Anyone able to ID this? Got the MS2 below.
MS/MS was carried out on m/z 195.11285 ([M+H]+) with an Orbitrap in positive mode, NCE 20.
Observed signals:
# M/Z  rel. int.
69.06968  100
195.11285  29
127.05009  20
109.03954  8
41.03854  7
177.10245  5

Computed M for [M+H]+: 195.11285 - 1.0073 = 194.1056
2 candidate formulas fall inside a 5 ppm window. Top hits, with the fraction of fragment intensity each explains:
C10H14N2O2 +0.2 ppm, 100%
C5H15ClN6 +4.6 ppm, 77%
In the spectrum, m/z 177.10245 is attributed to C10H13N2O+ from C10H14N2O2, which C5H15ClN6 cannot reproduce.
Best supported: C10H14N2O2, mass error +0.2 ppm, RDBE 5.
Peak-by-peak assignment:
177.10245 C10H13N2O+, loss of water (H2O)
127.05009 C5H7N2O2+, loss of C5H8
109.03954 C5H5N2O+, loss of C5H10O
69.06968 C5H9+, loss of C5H6N2O2
41.03854 C3H5+, loss of C7H10N2O2
Putative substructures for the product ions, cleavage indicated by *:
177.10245 *C(=O)c1cc(C)n(C(C)C2CC2)n1
127.05009 *n1nc(C(=O)O)cc1C
109.03954 *C(=O)c1cc(C)n(*)n1
69.06968 *C(C)C1CC1
Assigned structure c1c(C(=O)O)nn(C(C)C2CC2)c1C; molecular formula C10H14N2O2.
